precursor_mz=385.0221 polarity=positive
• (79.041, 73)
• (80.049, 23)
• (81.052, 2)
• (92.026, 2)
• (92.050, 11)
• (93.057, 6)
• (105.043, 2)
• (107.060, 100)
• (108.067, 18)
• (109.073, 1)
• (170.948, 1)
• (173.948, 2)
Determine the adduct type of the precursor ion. [M+H]+. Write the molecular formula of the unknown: C15H17BrN2O3S. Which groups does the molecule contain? sulfonamide; benzene ring; pyridine; aryl bromide. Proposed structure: CCCOc1cc(S(=O)(=O)NCc2cccnc2)ccc1Br. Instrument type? Bruker timsTOF Pro 2. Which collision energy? 60 eV. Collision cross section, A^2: 187.6.
